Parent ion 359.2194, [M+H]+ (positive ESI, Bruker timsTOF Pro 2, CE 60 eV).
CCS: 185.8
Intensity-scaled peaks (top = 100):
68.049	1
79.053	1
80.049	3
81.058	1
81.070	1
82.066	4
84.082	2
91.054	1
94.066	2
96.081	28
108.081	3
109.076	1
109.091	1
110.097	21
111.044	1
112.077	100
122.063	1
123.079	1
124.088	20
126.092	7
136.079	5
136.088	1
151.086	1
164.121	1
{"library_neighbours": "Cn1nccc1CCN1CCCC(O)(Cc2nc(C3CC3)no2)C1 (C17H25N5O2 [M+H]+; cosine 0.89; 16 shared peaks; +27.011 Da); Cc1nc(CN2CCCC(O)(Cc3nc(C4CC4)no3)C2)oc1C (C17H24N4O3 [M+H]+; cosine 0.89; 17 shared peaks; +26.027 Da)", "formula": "C18H26N6O2", "precursor_ion": "C18H27N6O2+", "fragments": "126.092 C7H12NO+, 124.088 C6H10N3+, 112.077 C6H10NO+, 110.097 C7H12N+, 96.081 C6H10N+", "diagnostic_ions": "84.082 = tetrahydropyridinium (piperidine type)", "smiles": "C1CCC(O)(Cc2nc(C3CC3)no2)CN1Cc1nnc2n1CCCC2"}
